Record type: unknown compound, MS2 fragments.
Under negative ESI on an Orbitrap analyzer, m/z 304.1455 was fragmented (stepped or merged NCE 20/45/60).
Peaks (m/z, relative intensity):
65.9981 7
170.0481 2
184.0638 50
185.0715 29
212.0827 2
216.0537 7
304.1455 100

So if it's [M-H]-, the molecule itself is 304.1455 + 1.0073 = 305.1528 Da.
5 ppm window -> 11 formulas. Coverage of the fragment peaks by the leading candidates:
C19H19N3O -0.1 ppm, 93%
C11H21ClFN7 -1.1 ppm, 86%
C9H17F2N9O +1.2 ppm, 93%
C16H20FN3O2 -3.9 ppm, 93%
C7H22F2N7O2P -4.2 ppm, 33%
Tied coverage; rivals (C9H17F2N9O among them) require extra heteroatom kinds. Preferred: C19H19N3O, -0.1 ppm, RDBE 12.
My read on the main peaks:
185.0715 C11H9N2O-, loss of C8H9N
184.0638 C11H8N2O-, loss of C8H10N
Proposed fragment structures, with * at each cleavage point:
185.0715 *Cc1cc(=O)nc(-c2ccccc2)[nH]1
184.0638 *Cc1cc(=O)nc(-c2ccccc2)[nH]1
Candidate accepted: c1cccc(CN(C)Cc2cc(=O)nc(-c3ccccc3)[nH]2)c1, C19H19N3O.
